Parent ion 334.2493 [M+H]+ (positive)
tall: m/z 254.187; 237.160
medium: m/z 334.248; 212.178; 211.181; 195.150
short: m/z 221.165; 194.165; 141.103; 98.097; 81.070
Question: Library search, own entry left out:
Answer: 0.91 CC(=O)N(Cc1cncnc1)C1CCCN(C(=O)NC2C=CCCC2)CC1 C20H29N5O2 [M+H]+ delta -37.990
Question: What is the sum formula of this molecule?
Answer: C19H31N3O2
Question: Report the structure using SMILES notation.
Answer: O=C(C)N(C1CCC1)C1CCCN(C(=O)NC2C=CCCC2)CC1
Question: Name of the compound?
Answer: 4-(N-cyclobutylacetamido)-N-(cyclohex-2-en-1-yl)azepane-1-carboxamide
Question: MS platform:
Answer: Bruker timsTOF Pro 2
Question: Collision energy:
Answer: 20 eV
Question: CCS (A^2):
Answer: 183.7
